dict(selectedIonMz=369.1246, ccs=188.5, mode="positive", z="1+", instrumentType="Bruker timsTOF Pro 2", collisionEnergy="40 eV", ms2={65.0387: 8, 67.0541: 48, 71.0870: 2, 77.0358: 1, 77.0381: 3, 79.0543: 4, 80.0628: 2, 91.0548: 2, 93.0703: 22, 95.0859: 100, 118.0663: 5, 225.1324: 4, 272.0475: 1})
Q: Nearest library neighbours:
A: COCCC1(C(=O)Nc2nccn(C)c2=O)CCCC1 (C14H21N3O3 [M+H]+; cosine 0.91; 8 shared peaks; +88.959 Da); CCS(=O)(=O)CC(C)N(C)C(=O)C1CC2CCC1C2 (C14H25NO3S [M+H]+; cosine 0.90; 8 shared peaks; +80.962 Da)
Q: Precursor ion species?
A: [M+Na]+
Q: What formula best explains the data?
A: C18H22N2O3S
Q: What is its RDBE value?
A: 9
Q: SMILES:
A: Cc1nc(S(=O)(=O)N(C)C(C2CC2)C2CC2)c(-c2ccccc2)o1
